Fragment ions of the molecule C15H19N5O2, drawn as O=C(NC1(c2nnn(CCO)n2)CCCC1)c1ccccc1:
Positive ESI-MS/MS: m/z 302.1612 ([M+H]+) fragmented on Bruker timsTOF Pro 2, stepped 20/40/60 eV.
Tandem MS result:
mz | INTENSITY | annotation
77.0390 | 0.480 | C6H5+
79.0546 | 0.293 | C6H7+
81.0702 | 0.376 | 
94.0657 | 0.084 | C6H8N+
105.0342 | 0.659 | C7H5O+
122.0610 | 0.150 | C7H8NO+
137.0832 | 0.268 | C6H9N4+
153.1029 | 0.058 | 
181.1091 | 1.000 | C8H13N4O+
302.1614 | 0.070 | C15H20N5O2+
